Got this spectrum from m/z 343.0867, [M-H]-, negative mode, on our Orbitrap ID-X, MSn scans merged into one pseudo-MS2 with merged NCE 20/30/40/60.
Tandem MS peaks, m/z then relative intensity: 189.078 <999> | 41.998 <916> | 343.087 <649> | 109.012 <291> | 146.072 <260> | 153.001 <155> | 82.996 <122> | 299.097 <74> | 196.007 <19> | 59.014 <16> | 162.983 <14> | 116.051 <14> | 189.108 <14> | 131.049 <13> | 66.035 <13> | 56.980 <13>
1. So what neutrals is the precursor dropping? CO2 (carbon dioxide) to 299.097
2. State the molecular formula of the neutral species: C16H16N4O3S
3. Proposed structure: Cc1cc2ncc(C(=O)NC(CC(=O)O)c3cccs3)c(C)n2n1
